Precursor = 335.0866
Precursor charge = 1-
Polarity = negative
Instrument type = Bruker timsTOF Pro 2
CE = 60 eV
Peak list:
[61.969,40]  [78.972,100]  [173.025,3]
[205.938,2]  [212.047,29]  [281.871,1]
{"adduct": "[M-H]-", "fragments": "78.972 HNO2S-; 61.969 NOS-", "formula": "C16H17FN2O3S", "groups": "amide, sulfonamide, benzene ring, piperidine, aryl fluoride", "smiles": "NS(=O)(=O)C1CCCN(C(=O)c2ccc(F)c3ccccc23)C1"}
